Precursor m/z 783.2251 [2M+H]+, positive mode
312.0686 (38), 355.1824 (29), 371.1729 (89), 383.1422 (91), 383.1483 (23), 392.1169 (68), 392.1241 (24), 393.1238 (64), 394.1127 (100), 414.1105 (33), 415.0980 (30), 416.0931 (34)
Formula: C19H19ClFN3O3
Fragments: 392.1169 C19H20ClFN3O3+
Instrument: Bruker timsTOF Pro 2
Collision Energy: 40 eV
Ccs: 262.4
